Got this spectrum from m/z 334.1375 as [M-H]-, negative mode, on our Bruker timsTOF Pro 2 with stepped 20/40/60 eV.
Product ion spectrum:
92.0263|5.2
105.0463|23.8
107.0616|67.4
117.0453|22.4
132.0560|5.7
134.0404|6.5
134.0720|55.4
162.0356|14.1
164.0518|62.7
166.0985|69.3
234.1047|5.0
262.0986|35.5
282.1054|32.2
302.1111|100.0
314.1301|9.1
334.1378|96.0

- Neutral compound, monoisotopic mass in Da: 335.1445
- Write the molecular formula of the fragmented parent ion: C17H18F2N3O2-
- Identify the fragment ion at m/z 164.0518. C9H7FNO-
- Proposed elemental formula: C17H19F2N3O2
- double_bond_equivalents: 9
- Annotated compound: 3-(2,3-difluorophenyl)-1-[(2S,4R)-2-(1H-imidazol-2-yl)-4-methoxypyrrolidin-1-yl]propan-1-one
- Write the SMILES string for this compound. C(=O)(CCc1cccc(F)c1F)N1CC(OC)CC1c1ncc[nH]1
